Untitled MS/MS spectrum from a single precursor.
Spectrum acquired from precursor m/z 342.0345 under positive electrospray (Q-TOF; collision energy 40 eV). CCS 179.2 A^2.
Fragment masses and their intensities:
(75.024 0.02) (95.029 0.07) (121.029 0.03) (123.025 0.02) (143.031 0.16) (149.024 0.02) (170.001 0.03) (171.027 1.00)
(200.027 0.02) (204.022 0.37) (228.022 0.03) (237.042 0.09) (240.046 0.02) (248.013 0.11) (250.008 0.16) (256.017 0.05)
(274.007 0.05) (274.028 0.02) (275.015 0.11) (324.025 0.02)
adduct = [M+H]+
formula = C15H10ClF2NO4
groups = carboxylic acid; amide; benzene ring; aryl chloride
smiles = O=C(Nc1ccc(Cl)c(C(=O)O)c1)c1cccc(OC(F)F)c1
name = 2-chloro-5-[3-(difluoromethoxy)benzamido]benzoic acid
